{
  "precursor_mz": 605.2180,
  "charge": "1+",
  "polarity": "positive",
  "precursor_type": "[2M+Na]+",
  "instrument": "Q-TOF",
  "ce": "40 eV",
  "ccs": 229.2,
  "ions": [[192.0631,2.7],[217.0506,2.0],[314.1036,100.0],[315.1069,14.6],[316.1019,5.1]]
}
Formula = C12H21NO5S
Groups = carboxylic acid; amide; sulfone; pyrrolidine
Name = (2R)-1-[3-(2-methylpropanesulfonyl)propanoyl]pyrrolidine-2-carboxylic acid
Smiles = C1CC(C(=O)O)N(C(=O)CCS(=O)(=O)CC(C)C)C1
